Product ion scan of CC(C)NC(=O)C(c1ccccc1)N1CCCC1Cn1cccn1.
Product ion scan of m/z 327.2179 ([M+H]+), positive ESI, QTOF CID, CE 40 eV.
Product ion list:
| mz | Abundance | annotation |
| :--- | :--- | :--- |
| 259.1809 | 50 | C16H23N2O+ |
| 240.1497 | 102 | C15H18N3+ |
| 229.1704 | 63 | C15H21N2+ |
| 200.1071 | 61 | C13H14NO+ |
| 188.1072 | 89 | C12H14NO+ |
| 172.1128 | 976 | C12H14N+ |
| 170.0970 | 49 | C12H12N+ |
| 148.1127 | 1000 | C10H14N+ |
| 118.0657 | 80 | C8H8N+ |
| 106.0654 | 633 | C7H8N+ |
| 91.0542 | 73 | C7H7+ |
| 84.0808 | 165 | C5H10N+ |
| 79.0545 | 61 | C6H7+ |
CCS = 177.0
